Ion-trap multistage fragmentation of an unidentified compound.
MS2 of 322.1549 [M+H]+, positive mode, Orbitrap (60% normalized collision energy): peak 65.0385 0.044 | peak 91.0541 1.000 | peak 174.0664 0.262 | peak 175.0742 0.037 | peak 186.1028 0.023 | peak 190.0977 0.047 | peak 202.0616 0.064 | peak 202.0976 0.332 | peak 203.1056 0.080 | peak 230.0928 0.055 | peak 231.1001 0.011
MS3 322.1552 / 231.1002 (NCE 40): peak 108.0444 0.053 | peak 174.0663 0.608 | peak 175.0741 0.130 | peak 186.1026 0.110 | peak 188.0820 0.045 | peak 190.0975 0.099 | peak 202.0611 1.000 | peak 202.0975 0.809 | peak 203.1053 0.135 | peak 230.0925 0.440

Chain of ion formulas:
C19H20N3O2+, minus C7H7 gives C12H13N3O2+
FORMULA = C19H19N3O2
SMILES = CCn1ccnc(Nc2ccc(OCc3ccccc3)cc2)c1=O
